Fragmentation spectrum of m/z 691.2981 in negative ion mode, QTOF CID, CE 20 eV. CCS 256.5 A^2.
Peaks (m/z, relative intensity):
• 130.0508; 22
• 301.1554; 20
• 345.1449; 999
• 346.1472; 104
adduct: [2M-H]-
neutral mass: 346.1529
formula: C18H22N2O5
precursor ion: C36H43N4O10-
fragments: 345.1449 C18H21N2O5-
smiles: Cc1ccc(N2CCC(C(=O)N3CCOCC3C(=O)O)C2=O)cc1C
